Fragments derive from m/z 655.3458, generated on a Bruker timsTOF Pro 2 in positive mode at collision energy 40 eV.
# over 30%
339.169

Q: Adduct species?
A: [2M+Na]+
Q: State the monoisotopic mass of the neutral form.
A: 316.1787
Q: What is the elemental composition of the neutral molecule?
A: C18H24N2O3
Q: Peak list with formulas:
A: 339.169 C18H24N2NaO3+
